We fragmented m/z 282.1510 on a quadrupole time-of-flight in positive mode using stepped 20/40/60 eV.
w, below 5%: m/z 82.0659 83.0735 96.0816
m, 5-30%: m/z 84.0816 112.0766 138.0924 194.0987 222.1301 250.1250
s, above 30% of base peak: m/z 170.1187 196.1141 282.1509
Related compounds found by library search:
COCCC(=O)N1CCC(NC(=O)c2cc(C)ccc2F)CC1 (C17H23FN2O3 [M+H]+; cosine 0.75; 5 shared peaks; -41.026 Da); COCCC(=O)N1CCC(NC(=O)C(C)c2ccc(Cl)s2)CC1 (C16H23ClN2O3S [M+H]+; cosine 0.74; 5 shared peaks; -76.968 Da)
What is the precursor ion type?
[M+H]+
Mass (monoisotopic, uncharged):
281.1427
Possible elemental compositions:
C8H20FN7OS (+1.1 ppm), C15H20FNO3 (+3.6 ppm), C8H23N7S2 (-6.8 ppm), C8H17F2N7O2 (+9.0 ppm); 17 CHNOPSFCl formulas within 10 ppm
Determine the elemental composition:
C15H20FNO3
Tentative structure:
C1CCC(COc2ccc(F)cc2)N1C(=O)C(C)OC
